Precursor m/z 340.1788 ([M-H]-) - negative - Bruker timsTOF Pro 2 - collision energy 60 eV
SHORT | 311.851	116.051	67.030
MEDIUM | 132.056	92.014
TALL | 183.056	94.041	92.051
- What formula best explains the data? C18H23N5O2
- Structure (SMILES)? CC1COCCN1CCNc1ccc(C(=O)Nc2ccccc2)nn1
